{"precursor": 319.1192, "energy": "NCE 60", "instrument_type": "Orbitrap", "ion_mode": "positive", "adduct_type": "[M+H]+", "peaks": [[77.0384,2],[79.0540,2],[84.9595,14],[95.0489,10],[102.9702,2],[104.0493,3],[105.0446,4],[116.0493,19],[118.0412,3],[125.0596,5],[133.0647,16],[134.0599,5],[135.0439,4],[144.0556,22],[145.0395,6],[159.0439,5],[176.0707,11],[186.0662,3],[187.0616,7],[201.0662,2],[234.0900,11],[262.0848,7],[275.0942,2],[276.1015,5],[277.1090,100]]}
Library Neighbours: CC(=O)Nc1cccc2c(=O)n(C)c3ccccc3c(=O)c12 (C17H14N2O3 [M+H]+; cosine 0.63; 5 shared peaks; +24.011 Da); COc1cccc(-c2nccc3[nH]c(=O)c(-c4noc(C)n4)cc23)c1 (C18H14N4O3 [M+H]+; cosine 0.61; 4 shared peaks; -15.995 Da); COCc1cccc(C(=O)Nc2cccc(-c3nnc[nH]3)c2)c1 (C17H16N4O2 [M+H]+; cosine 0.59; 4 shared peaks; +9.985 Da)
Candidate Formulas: C18H14N4O2 (+0.8 ppm), C11H20F2O8 (-2.2 ppm), C17H19ClN2O2 (-5.0 ppm); 33 CHNOPSFCl formulas within 5 ppm
Formula: C18H14N4O2
Fragments: 277.1090 C16H13N4O+; 95.0489 C6H7O+
Smiles: COc1cccc(-c2cc(=O)n3[nH]c(-c4ccccc4)nc3n2)c1
